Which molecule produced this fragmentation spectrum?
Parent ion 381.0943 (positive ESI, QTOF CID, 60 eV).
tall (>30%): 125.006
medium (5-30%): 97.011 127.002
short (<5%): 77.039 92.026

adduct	[M+H]+
formula	C17H20N2O4S2
name	1-(4-methoxybenzenesulfonyl)-4-(3-methylthiophene-2-carbonyl)piperazine
smiles	c1cc(S(=O)(=O)N2CCN(C(=O)c3sccc3C)CC2)ccc1OC
